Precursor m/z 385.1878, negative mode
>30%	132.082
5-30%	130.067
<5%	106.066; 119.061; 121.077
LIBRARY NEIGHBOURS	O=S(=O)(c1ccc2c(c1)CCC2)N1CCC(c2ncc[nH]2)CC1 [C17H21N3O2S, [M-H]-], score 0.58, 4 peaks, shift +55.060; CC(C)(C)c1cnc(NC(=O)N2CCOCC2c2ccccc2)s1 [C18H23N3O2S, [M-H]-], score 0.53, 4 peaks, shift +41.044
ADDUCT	[M+HCOO]-
FORMULA	C19H24N4O2
FRAGMENTS	132.082 C9H10N-; 130.067 C9H8N-; 121.077 C7H9N2-
GROUPS	amide; pyridine; pyrazole
SMILES	Cc1nc(C2CC2)ccc1C(=O)NCC1CCOC1c1cnn(C)c1
NAME	rac-6-cyclopropyl-2-methyl-N-{[(2R,3S)-2-(1-methyl-1H-pyrazol-4-yl)oxolan-3-yl]methyl}pyridine-3-carboxamide
INSTRUMENT	Bruker timsTOF Pro 2
COLLISION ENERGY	60 eV
CCS	197.2
